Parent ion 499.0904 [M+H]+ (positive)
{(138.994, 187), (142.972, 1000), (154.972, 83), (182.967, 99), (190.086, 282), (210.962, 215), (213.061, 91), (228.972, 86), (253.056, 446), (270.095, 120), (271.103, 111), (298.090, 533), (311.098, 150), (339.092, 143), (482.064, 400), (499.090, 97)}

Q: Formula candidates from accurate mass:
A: C30H17ClF2O3 (-0.6 ppm), C25H23ClN2O3S2 (-1.5 ppm), C15H25Cl2FN2O11 (+2.4 ppm), C22H18N4O8S (-2.8 ppm), C26H18F4N2S2 (-3.3 ppm); 287 CHNOPSFCl formulas within 5 ppm
Q: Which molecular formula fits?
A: C25H23ClN2O3S2
Q: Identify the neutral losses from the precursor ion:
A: H3N (ammonia) to 482.064
Q: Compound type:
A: Morpholines
Q: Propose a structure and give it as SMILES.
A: O=C1NC(c2ccc(N3CCOCC3)cc2)(c2ccsc2)CC(O)=C1Sc1ccccc1Cl
Q: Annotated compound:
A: GNE-140
Q: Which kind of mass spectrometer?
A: Orbitrap ID-X
Q: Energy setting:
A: NCE 20/30/60 merged
